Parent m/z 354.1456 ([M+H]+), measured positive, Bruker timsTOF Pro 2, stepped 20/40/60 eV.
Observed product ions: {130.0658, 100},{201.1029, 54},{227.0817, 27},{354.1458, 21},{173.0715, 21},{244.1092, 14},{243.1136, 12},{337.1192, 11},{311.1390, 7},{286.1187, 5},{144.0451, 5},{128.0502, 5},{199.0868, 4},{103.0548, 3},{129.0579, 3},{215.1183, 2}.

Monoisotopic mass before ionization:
353.1376
Possible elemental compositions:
C20H15N7 (-1.6 ppm), C19H19N3O4 (+2.2 ppm), C15H21FN5O2P (-9.5 ppm); 64 CHNOPSFCl formulas within 10 ppm
Neutral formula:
C19H19N3O4
Fragment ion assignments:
244.1092 C13H14N3O2+; 227.0817 C13H11N2O2+; 201.1029 C12H13N2O+; 173.0715 C10H9N2O+; 130.0658 C9H8N+
Can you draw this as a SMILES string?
NC(=O)c1cn(CC(=O)N2CCOCC2c2ccco2)c2ccccc12
